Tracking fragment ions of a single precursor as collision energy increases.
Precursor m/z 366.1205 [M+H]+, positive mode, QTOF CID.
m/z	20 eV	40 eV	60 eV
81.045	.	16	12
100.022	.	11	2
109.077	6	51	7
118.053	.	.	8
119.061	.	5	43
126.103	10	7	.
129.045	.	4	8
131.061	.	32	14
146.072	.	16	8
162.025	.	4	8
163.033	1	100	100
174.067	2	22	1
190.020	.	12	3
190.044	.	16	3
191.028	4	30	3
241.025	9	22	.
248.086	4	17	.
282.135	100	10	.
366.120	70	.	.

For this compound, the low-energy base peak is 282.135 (C15H16N5O+) and the high-energy base peak is 163.033 (C8H7N2S+).
- Fragment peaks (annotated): 282.135 C15H16N5O+; 248.086 C12H14N3OS+; 241.025 C10H7F2N2OS+; 191.028 C9H7N2OS+; 190.044 C9H8N3S+; 174.067 C9H8N3O+; 163.033 C8H7N2S+; 146.072 C8H8N3+
- What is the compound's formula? C16H17F2N5OS
- SMILES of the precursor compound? CC(Cn1cccn1)NC(=O)Cn1c(SC(F)F)nc2ccccc21
- Compound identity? 2-{2-[(difluoromethyl)sulfanyl]-1H-1,3-benzodiazol-1-yl}-N-[1-(1H-pyrazol-1-yl)propan-2-yl]acetamide
